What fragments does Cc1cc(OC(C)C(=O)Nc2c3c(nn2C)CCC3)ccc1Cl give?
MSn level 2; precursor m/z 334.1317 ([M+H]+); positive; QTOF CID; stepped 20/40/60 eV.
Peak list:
107.0608 12 C6H7N2+, 121.0774 17, 136.0874 95 C7H10N3+, 164.0834 18, 164.1186 76 C9H14N3+, 192.1137 9 C10H14N3O+, 193.1212 24, 334.1325 100 C17H21ClN3O2+
CCS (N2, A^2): 183.0
